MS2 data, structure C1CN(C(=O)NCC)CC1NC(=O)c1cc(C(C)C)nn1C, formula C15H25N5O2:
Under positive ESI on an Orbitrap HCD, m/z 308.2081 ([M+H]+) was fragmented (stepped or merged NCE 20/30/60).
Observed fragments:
70.0650 : 15 (C4H8N+); 81.0445 : 3 (C4H5N2+); 83.0601 : 4 (C4H7N2+); 109.0395 : 4 (C5H5N2O+); 150.1027 : 5 (C8H12N3+); 151.0866 : 100 (C8H11N2O+); 237.1711 : 40 (C12H21N4O+); 263.1503 : 66 (C13H19N4O2+); 308.2081 : 11 (C15H26N5O2+)
